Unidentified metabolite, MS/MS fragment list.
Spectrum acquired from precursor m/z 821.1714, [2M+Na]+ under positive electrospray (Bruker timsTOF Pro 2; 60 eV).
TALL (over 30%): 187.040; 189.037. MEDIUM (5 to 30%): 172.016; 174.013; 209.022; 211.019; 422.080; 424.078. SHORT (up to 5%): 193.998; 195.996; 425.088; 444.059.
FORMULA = C18H22ClNO5S
SMILES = COc1cc(NS(=O)(=O)c2cc(C(C)C)ccc2OC)c(OC)cc1Cl
